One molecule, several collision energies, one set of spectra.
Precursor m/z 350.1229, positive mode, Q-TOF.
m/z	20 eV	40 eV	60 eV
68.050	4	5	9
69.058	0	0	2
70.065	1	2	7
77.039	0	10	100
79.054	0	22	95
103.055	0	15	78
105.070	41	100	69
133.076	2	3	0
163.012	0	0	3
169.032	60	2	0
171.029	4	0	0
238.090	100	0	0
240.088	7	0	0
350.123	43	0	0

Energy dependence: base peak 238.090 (C12H16NO2S+) at low CE -> 77.039 (C6H5+) at high CE.
Question: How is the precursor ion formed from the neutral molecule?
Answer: [M+H]+
Question: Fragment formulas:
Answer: 238.090 C12H16NO2S+, 169.032 C8H9O2S+, 105.070 C8H9+, 103.055 C8H7+, 79.054 C6H7+, 77.039 C6H5+
Question: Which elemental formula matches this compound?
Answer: C18H20FNO3S
Question: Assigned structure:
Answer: CCc1cccc(S(=O)(=O)N2CCC(Oc3ccccc3F)C2)c1
